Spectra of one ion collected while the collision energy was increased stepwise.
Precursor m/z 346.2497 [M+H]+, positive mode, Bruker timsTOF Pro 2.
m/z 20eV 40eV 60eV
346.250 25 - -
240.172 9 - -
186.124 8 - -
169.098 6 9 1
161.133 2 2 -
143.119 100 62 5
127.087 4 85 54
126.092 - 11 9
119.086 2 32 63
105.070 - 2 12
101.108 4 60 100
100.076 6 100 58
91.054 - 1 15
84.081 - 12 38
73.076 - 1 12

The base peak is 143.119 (C7H15N2O+) when the collision energy is low and 101.108 (C5H13N2+) when it is high.
- Neutral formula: C20H31N3O2
- Enter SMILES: CC(=O)N1CCCN(C(=O)NCC(C)(C)c2ccc(C)cc2C)CC1
